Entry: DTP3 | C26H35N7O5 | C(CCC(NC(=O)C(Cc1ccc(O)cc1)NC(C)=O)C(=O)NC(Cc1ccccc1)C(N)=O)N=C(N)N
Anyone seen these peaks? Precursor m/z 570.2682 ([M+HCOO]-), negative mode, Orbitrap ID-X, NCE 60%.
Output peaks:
{[115.0511, 22] "C4H7N2O2-"; [119.0500, 34] "C8H7O-"; [130.0984, 31]; [146.0609, 15] "C9H8NO-"; [156.0777, 20]; [162.0559, 20] "C9H8NO2-"; [169.1095, 11] "C7H13N4O-"; [187.1199, 31] "C7H15N4O2-"; [211.1198, 56] "C9H15N4O2-"; [225.1030, 15] "C14H13N2O-"; [242.1295, 100] "C14H16N3O-"; [259.1558, 34] "C14H19N4O-"}
